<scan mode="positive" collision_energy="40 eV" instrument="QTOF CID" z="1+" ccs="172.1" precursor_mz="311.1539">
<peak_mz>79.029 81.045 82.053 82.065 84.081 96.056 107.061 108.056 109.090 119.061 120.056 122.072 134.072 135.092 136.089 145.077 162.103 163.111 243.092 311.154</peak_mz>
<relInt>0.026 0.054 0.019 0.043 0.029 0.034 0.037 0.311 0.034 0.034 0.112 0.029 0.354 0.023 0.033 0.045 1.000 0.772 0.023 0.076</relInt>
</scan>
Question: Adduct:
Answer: [M+H]+
Question: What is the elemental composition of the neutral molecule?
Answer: C14H22N4O2S
Question: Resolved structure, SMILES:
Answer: C1CCN(c2cnccn2)CC1S(=O)(=O)NC1CCCC1
